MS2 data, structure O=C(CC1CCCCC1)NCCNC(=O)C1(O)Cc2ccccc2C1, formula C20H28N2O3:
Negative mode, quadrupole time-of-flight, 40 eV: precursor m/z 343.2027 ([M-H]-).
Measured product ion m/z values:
strong (>30%): 115.0557
medium (5-30%): 140.1085 158.0610 183.1493 201.1038 325.1927
weak (<5%): 105.0714 131.0498
CCS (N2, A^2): 190.0
